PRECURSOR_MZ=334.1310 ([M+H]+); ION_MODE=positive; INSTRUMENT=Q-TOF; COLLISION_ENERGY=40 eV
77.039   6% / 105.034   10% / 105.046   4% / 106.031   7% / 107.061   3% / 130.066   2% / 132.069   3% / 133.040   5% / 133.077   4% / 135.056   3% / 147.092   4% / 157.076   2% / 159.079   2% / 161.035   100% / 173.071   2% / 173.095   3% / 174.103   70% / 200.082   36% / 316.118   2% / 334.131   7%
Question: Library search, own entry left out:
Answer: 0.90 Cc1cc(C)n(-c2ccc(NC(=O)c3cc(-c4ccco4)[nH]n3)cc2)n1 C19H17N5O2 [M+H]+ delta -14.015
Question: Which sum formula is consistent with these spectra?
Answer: C18H15N5O2
Question: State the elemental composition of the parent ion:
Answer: C18H16N5O2+
Question: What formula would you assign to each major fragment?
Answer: 200.082 C11H10N3O+, 174.103 C10H12N3+, 161.035 C8H5N2O2+, 105.034 C7H5O+, 77.039 C6H5+
Question: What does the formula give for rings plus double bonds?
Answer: 14
Question: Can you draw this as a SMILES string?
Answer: c1(-c2cccc(NC(=O)c3cc(-c4ccco4)[nH]n3)c2)ccnn1C
Question: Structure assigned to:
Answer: 5-(furan-2-yl)-N-[3-(1-methyl-1H-pyrazol-5-yl)phenyl]-1H-pyrazole-3-carboxamide
